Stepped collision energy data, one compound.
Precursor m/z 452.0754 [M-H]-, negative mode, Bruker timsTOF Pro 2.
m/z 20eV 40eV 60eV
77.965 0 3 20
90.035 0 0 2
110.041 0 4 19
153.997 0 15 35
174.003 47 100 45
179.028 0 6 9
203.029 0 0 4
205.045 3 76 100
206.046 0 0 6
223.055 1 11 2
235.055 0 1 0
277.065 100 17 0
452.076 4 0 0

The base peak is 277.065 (C13H13N2O3S-) when the collision energy is low and 205.045 (C10H9N2OS-) when it is high.
{"fragments": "277.065 C13H13N2O3S-, 205.045 C10H9N2OS-, 174.003 C6H5FNO2S-, 153.997 C6H4NO2S-, 77.965 NO2S-", "formula": "C19H20FN3O5S2", "smiles": "Cc1sc2nc(C(C)OC(=O)CCNS(=O)(=O)c3ccccc3F)[nH]c(=O)c2c1C"}
